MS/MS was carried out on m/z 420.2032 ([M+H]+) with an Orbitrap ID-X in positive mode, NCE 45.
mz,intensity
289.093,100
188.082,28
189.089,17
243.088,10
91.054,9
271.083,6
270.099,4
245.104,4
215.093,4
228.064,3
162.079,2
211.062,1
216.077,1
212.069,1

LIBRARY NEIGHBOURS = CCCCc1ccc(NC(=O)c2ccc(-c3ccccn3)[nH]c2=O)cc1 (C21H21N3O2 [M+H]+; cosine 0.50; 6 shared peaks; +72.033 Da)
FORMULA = C23H25N5O3
PRECURSOR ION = C23H26N5O3+
FRAGMENTS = 271.083 C13H11N4O3+; 270.099 C13H12N5O2+; 245.104 C12H13N4O2+; 243.088 C12H11N4O2+; 91.054 C7H7+
SMILES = COc1ccc(N2CCn3c2nnc(C(=O)NC(C)CCc2ccccc2)c3=O)cc1
